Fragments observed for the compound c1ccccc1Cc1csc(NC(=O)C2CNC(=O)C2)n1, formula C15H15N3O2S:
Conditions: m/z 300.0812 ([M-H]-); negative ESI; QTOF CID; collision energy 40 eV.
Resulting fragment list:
97.993 49 C3H2N2S-
97.997 7
98.024 17 C4H4NO2-
141.049 9 C6H9N2S-
152.045 100
188.044 4
188.048 5
189.046 16
189.051 13 C10H9N2S-
189.055 14
300.082 5 C15H14N3O2S-
CCS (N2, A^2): 177.9
